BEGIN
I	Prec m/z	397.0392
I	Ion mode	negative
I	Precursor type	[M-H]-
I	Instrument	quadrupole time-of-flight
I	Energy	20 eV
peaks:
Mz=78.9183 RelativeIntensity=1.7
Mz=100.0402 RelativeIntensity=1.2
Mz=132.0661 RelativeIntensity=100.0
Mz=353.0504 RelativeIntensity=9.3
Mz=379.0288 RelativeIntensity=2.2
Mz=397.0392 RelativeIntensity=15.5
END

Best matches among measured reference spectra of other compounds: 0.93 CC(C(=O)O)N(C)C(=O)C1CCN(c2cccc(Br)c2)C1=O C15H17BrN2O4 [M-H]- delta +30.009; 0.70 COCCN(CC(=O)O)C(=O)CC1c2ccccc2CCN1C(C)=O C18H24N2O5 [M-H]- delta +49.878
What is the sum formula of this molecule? C16H19BrN2O5
Which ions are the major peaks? 353.0504 C15H18BrN2O3-, 132.0661 C5H10NO3-
Which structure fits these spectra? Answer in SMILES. COCCN(CC(=O)O)C(=O)C1CCN(c2ccccc2Br)C1=O
Name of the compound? 2-{1-[1-(2-bromophenyl)-2-oxopyrrolidin-3-yl]-N-(2-methoxyethyl)formamido}acetic acid
